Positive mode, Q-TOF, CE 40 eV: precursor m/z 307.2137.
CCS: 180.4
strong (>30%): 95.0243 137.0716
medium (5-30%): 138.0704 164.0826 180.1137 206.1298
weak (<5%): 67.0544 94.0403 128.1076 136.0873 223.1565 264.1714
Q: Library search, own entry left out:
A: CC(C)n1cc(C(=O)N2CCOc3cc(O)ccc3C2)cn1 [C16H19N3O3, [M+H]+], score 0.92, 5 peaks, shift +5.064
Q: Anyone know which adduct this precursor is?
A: [M+H]+
Q: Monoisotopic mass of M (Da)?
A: 306.2056
Q: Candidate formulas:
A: C16H26N4O2 (+2.8 ppm), C15H31ClN2O2 (-3.2 ppm), C16H34OS2 (+4.3 ppm); 11 CHNOPSFCl formulas within 10 ppm
Q: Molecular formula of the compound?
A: C16H26N4O2
Q: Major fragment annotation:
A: 180.1137 C9H14N3O+, 137.0716 C7H9N2O+, 95.0243 C4H3N2O+
Q: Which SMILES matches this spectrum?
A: CC(C)n1ccc(C(=O)N2CCN(C3CCOCC3)CC2)n1
